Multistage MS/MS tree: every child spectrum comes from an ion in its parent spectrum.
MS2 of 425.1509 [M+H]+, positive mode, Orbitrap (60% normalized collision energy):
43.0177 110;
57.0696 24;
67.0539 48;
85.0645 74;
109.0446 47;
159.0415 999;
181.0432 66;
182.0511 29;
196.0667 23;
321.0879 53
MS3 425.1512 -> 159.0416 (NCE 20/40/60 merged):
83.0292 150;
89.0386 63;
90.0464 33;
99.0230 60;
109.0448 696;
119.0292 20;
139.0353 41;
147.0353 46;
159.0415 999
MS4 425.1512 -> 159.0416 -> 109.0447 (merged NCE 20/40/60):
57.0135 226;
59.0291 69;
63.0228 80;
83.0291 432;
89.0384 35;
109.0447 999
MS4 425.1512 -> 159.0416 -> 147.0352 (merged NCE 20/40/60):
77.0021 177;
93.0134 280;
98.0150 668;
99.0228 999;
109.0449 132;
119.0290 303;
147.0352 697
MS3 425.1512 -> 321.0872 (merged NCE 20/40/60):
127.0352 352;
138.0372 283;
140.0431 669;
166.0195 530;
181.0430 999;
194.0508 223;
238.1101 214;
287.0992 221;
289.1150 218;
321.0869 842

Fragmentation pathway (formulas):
C21H24F3N2O2S+ -(C13H18N2O2S)-> C8H6F3+ -(CF2)-> C7H6F+
C21H24F3N2O2S+ -(C5H9FO)-> C16H15F2N2OS+
Composition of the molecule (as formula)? C21H23F3N2O2S
Predicted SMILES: O=c1nc(SCc2ccc(C(F)(F)F)cc2)c2c(n1CC1CCCO1)CCCC2
